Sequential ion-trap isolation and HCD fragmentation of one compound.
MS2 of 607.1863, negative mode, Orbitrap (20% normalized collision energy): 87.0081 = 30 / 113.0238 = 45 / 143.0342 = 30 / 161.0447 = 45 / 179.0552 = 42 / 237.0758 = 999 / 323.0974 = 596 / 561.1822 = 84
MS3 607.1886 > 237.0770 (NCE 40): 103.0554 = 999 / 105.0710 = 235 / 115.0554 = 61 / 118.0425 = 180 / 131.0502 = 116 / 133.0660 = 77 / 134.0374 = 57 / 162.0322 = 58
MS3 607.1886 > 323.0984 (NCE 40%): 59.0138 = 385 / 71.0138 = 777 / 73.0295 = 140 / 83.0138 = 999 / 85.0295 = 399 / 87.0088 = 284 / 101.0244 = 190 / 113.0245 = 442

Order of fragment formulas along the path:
C25H35O17- -(C13H22O12)-> C12H13O5-
C25H35O17- -(C13H16O7)-> C12H19O10-
{"adduct": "[M+HCOO]-", "formula": "C24H34O15", "class": "Phenylpropanoids and polyketides > Cinnamic acids and derivatives", "smiles": "OCC1OC(CO)(OC2OC(CO)C(O)C(O)C2O)C(OC(=O)C=Cc2cc(OC)c(OC)c(OC)c2)C1O", "name": "Glomeratose A"}
